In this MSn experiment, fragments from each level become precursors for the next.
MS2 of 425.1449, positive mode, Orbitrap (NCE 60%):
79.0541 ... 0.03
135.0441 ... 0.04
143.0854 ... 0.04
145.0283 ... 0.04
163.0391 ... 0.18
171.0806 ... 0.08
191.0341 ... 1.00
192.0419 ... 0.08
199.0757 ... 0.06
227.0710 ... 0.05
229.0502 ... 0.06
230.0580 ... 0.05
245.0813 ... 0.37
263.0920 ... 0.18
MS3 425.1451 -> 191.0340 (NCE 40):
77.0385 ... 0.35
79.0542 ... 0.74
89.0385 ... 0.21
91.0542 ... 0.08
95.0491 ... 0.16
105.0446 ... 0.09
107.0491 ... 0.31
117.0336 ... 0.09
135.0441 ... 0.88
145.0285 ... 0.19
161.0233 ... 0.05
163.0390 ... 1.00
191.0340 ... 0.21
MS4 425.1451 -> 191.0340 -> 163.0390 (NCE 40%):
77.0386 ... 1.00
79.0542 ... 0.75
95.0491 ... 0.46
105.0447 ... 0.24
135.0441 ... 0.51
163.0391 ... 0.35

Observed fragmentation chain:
C20H25O10+ -(C10H18O6)-> C10H7O4+ -(CO)-> C9H7O3+
So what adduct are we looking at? [M+H]+. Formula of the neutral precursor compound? C20H24O10. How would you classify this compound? Coumarin glycosides. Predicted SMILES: CC(C)(O)C1Cc2cc3ccc(=O)oc3c(OC3OC(CO)C(O)C(O)C3O)c2O1. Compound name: Rutarin.
